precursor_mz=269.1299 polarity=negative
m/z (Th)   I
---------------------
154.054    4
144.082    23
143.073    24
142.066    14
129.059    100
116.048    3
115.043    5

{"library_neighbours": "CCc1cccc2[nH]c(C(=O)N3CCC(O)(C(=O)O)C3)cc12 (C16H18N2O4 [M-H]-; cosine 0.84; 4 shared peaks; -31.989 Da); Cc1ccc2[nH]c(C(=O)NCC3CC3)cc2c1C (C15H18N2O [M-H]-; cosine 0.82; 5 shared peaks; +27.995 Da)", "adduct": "[M-H]-", "formula": "C16H18N2O2", "precursor_ion": "C16H17N2O2-", "groups": "amide, benzene ring, indole", "smiles": "CCc1cccc2[nH]c(C(=O)NC34COCC3C4)cc12", "instrument": "Bruker timsTOF Pro 2", "collision_energy": "60 eV", "ccs": "170.9"}
